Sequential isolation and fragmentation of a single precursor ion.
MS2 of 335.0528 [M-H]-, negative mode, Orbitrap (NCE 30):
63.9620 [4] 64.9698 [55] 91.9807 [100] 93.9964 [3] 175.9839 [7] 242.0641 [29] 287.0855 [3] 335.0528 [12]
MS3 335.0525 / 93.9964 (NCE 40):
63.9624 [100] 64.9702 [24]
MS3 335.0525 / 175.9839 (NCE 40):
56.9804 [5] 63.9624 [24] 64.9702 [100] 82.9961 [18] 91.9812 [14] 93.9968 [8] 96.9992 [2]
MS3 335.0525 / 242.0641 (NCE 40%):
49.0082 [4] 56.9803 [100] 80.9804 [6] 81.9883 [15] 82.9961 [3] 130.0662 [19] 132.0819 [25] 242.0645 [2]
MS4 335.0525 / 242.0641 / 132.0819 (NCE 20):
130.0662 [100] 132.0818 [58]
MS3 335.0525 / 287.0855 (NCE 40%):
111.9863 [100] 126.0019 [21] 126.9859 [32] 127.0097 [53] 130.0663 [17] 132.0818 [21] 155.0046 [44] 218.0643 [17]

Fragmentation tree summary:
C15H15N2O3S2-, minus C14H11NOS gives CH4NO2S-
C15H15N2O3S2-, minus C10H9NO gives C5H6NO2S2-
C15H15N2O3S2-, minus CH3NO2S gives C14H12NOS-, minus C5H2OS gives C9H10N-
C15H15N2O3S2-, minus OS gives C15H15N2O2S-
Question: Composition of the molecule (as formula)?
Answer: C15H16N2O3S2
Question: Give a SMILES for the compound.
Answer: C1CN(C(=O)c2cc(S(=O)(=O)NC)cs2)c2c(C)cccc21
